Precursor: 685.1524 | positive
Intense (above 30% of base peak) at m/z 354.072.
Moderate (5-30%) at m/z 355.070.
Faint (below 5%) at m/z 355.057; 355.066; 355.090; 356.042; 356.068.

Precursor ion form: [2M+Na]+. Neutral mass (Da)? 331.0813. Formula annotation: C16H17N3OS2. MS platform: Bruker timsTOF Pro 2. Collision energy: stepped 20/40 eV.
